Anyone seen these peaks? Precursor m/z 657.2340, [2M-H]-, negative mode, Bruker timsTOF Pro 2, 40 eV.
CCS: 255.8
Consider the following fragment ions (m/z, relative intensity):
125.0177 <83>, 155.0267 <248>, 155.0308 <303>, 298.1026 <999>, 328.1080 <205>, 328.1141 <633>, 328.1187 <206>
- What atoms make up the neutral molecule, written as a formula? C17H19N3O2S
- Which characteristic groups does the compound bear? urea; benzene ring; thiazole
- Which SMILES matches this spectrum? O=C(Nc1nc2c(s1)COCC2)NC(c1ccccc1)C1CC1
